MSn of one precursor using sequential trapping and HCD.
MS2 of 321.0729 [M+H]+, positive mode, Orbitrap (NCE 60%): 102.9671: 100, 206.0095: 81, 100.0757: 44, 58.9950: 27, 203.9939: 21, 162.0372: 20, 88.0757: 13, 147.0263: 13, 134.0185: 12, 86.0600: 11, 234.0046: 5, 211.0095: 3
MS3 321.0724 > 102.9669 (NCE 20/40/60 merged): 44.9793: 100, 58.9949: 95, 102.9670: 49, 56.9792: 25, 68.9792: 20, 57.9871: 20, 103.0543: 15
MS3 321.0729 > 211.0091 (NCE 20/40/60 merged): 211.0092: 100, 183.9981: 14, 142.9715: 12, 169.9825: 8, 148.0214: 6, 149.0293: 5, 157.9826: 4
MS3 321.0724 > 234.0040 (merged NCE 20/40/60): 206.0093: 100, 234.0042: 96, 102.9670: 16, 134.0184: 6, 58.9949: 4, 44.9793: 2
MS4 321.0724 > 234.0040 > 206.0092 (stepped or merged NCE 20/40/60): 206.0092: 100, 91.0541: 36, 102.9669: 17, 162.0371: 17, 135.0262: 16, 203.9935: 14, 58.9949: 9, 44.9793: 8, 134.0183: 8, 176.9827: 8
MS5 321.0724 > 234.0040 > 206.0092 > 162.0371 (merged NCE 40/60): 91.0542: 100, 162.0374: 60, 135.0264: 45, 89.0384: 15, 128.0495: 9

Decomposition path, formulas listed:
C15H17N2O2S2+ -(C4H9NO)-> C11H8NOS2+ -(CO)-> C10H8NS2+ -(CS)-> C9H8NS+
formula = C15H16N2O2S2
smiles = O=C(CSc1nc(-c2ccccc2)cs1)N1CCOCC1
